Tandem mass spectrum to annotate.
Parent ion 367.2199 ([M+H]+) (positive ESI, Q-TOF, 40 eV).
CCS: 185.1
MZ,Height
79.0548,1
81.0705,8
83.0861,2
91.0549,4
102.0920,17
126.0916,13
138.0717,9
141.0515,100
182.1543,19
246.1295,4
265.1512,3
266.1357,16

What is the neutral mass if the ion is [M+H]+? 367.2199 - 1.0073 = 366.2126 Da.
38 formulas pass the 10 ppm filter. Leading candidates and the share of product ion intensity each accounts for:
C15H34N4O2S2 +0.8 ppm, 95%
C20H28F2N2O2 +2.0 ppm, 100%
C13H25F3N8O +6.2 ppm, 100%
Explained-intensity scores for C20H28F2N2O2 and C13H25F3N8O are indistinguishable; the molecular formula is C20H28F2N2O2 (+2.0 ppm, RDBE 7).
Fragment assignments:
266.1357 C15H18F2NO+, loss of C5H11NO
182.1543 C11H20NO+, loss of C9H9F2NO
141.0515 C8H7F2+, loss of C12H22N2O2
126.0916 C7H12NO+, loss of C13H17F2NO
102.0920 C5H12NO+, loss of C15H17F2NO
Output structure c1(C(F)F)ccc(CNC(=O)C2CCC(NC(=O)C(C)(C)C)CC2)cc1, formula C20H28F2N2O2.
Remember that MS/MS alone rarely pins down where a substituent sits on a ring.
